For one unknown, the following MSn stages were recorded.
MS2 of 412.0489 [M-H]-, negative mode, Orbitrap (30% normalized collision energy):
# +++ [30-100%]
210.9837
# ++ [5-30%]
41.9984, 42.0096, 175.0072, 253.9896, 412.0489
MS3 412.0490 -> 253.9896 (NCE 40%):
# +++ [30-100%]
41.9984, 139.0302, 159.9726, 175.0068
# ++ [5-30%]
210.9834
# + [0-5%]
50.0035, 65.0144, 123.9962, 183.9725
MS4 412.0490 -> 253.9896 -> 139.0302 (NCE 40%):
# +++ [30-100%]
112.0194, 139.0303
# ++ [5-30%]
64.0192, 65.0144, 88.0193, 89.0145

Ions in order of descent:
C18H12Cl2N7O- -(C8H6N4)-> C10H6Cl2N3O- -(CH3Cl2NO)-> C9H3N2-
formula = C18H13Cl2N7O
smiles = O=C(NC(c1ccccc1)c1nn[nH]n1)c1ccn(-c2ccc(Cl)cc2Cl)n1
